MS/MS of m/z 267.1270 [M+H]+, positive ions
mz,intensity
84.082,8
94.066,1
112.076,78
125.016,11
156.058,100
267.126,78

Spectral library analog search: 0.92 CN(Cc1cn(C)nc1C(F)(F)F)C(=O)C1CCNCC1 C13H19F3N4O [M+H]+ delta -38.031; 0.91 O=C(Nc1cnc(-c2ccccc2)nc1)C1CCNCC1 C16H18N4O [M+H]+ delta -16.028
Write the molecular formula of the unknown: C14H19ClN2O
Key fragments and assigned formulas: 156.058 C8H11ClN+, 125.016 C7H6Cl+, 112.076 C6H10NO+
Which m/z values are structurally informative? 125.016 = chlorobenzyl; 84.082 = tetrahydropyridinium (piperidine type)
Notes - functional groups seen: amide, secondary amine, benzene ring, piperidine, aryl chloride
Best-matching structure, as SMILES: C1CC(C(=O)N(C)Cc2ccccc2Cl)CCN1
MS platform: Bruker timsTOF Pro 2
Collision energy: 20 eV
